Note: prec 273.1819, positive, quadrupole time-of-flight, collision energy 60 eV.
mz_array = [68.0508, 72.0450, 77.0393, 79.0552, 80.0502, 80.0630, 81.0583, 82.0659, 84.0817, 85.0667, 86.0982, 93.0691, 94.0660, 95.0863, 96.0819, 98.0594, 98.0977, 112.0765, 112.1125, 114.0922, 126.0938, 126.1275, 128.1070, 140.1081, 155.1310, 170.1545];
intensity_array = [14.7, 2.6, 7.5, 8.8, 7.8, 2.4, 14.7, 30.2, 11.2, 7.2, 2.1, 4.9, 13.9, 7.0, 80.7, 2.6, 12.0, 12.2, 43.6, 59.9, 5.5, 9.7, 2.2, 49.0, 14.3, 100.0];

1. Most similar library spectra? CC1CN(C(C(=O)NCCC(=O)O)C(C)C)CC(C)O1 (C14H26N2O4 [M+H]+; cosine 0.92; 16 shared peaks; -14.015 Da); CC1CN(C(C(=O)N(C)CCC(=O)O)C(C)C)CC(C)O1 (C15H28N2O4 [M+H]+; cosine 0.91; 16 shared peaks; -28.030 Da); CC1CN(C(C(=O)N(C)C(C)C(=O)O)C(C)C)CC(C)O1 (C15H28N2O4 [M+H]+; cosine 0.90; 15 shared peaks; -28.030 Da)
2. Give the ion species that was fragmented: [M+H]+
3. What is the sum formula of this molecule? C13H24N2O4
4. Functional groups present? carboxylic acid, amide, tertiary amine, morpholine
5. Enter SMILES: CC1CN(C(C(=O)NCC(=O)O)C(C)C)CC(C)O1
6. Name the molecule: 2-[2-(2,6-dimethylmorpholin-4-yl)-3-methylbutanamido]acetic acid
